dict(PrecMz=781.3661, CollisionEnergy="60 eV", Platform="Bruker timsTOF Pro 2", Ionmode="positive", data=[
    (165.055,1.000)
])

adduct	[2M+H]+
formula	C20H26N2O6
rdbe	9
smiles	COc1ccc(C(=O)N2CCC(NC(=O)C3(C(=O)O)CCC3)CC2)c(OC)c1
